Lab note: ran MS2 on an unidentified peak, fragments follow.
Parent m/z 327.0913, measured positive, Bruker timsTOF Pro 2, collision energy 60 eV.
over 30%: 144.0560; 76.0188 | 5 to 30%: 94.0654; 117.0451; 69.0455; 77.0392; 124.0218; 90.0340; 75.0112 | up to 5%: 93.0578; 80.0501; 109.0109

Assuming [M+H]+, subtracting the adduct gives 327.0913 - 1.0073 = 326.0840 Da for the neutral.
Elemental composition C16H14N4O2S (+0.8 ppm, RDBE 12), picked from 80 formulas within 10 ppm.
Main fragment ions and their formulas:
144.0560 C8H6N3+, loss of C8H9NO2S
124.0218 C6H6NS+, loss of C10H9N3O2
94.0654 C6H8N+, loss of C10H7N3O2S
90.0340 C6H4N+, loss of C10H11N3O2S
77.0392 C6H5+, loss of C10H10N4O2S; phenyl
76.0188 C5H2N+, loss of C11H13N3O2S
75.0112 C5HN+, loss of C11H14N3O2S
69.0455 C3H5N2+, loss of C13H10N2O2S
Give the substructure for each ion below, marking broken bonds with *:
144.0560 *c1cc(-n2cccn2)ccn1
94.0654 *Nc1ccccc1*
90.0340 *Nc1ccccc1*
77.0392 *c1ccccc1*
ID: CS(=O)c1ccccc1NC(=O)c1cc(-n2cccn2)ccn1  FORMULA: C16H14N4O2S
